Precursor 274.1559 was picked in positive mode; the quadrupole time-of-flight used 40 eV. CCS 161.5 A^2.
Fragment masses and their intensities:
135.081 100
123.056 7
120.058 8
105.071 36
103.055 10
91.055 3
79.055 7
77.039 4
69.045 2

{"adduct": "[M+H]+", "formula": "C15H19N3O2", "smiles": "COc1ccc(CCNC(=O)CCn2cccn2)cc1", "name": "N-[2-(4-methoxyphenyl)ethyl]-3-(1H-pyrazol-1-yl)propanamide"}
